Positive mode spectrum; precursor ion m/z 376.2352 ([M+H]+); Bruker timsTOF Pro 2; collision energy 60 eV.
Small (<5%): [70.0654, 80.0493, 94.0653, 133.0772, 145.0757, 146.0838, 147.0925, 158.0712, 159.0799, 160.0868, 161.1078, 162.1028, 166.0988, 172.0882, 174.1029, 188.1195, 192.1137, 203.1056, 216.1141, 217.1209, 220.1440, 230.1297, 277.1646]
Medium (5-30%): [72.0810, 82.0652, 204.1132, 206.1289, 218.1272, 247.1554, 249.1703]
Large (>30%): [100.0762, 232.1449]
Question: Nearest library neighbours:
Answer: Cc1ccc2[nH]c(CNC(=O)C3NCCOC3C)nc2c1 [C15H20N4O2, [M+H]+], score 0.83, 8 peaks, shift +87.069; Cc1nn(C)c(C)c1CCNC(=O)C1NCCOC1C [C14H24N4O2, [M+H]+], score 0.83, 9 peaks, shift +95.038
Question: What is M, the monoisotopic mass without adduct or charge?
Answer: 375.2270
Question: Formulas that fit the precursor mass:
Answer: C19H29N5O3 (+2.4 ppm), C16H33N5O3S (-6.6 ppm), C17H28F3N5O (+8.9 ppm); 27 CHNOPSFCl formulas within 10 ppm
Question: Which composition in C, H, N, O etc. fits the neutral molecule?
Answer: C19H29N5O3
Question: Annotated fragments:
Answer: 249.1703 C13H21N4O+, 247.1554 C13H19N4O+, 232.1449 C13H18N3O+, 218.1272 C12H16N3O+, 206.1289 C11H16N3O+, 100.0762 C5H10NO+, 82.0652 C5H8N+, 72.0810 C4H10N+
Question: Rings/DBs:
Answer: 8
Question: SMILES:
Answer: CC1OCCNC1C(=O)N1CCC(c2nccc(N3CCOCC3)n2)CC1
